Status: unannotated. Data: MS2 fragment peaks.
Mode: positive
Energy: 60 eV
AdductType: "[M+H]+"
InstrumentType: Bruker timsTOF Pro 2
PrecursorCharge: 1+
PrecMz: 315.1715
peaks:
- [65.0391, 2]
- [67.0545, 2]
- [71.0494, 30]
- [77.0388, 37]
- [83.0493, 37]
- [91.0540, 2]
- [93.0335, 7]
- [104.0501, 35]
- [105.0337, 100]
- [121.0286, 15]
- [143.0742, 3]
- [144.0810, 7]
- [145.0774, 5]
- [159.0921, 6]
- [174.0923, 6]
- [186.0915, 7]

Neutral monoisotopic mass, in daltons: 314.1630
What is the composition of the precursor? C18H23N2O3+
Lost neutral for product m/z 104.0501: C11H17NO3
What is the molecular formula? C18H22N2O3
Elucidated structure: Cc1oc(-c2ccccc2)nc1CCNC(=O)CC1CCCO1
Q: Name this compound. N-[2-(5-methyl-2-phenyl-1,3-oxazol-4-yl)ethyl]-2-(oxolan-2-yl)acetamide
